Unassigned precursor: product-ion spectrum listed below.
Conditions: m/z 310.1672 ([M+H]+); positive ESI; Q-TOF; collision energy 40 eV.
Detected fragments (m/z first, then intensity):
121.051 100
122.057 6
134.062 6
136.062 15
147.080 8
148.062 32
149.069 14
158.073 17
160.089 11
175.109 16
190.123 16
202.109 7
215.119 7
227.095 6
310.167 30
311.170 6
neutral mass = 309.1590
precursor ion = C17H20N5O+
fragments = 202.109 C10H12N5+; 190.123 C12H16NO+; 148.062 C6H6N5+; 147.080 C10H11O+; 136.062 C5H6N5+; 134.062 C8H8NO+; 121.051 C5H5N4+
formula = C17H19N5O
rdbe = 11
groups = methoxy, aniline nitrogen, benzene ring, pyrrolidine
smiles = COc1cccc(C2CC(C)CN2c2ccc3nncn3n2)c1
